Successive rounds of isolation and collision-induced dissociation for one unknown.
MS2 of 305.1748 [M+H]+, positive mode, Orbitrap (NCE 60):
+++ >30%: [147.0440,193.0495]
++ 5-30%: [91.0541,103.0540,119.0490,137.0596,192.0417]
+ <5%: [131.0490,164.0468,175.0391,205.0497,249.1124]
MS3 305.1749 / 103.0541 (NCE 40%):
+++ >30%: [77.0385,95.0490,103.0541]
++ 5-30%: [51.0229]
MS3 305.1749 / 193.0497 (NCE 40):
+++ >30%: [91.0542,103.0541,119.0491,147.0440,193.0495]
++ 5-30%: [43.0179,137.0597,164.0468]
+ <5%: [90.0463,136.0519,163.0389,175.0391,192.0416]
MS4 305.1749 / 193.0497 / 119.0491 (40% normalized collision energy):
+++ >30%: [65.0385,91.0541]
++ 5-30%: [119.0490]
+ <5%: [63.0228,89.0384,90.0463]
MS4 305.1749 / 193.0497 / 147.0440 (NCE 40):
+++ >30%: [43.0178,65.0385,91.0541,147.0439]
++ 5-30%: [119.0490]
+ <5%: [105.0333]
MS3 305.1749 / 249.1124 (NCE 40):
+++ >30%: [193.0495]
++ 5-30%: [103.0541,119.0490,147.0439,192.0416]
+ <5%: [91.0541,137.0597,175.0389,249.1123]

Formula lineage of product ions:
C18H25O4+, minus C8H16 gives C10H9O4+, minus CH2O2 gives C9H7O2+
C18H25O4+, minus C4H8 gives C14H17O4+
Which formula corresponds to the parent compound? C18H24O4. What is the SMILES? CCCCOc1ccc2c(C)cc(=O)oc2c1OCCCC.
